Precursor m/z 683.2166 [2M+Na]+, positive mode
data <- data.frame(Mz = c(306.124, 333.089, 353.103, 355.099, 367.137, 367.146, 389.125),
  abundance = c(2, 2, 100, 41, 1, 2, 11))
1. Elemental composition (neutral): C18H19ClN2O2
2. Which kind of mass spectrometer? Bruker timsTOF Pro 2
3. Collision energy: 40 eV
4. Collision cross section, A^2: 254.2
